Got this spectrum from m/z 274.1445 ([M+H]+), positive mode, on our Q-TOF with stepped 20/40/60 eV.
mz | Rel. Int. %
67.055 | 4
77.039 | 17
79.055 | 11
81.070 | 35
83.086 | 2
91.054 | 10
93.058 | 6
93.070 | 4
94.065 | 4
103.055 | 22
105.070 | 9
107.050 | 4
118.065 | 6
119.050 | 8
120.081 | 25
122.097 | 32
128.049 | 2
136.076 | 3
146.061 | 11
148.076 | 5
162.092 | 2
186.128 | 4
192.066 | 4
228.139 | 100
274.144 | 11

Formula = C16H19NO3
Smiles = CC(C(=O)O)c1cccc(NC(=O)CC2C=CCC2)c1
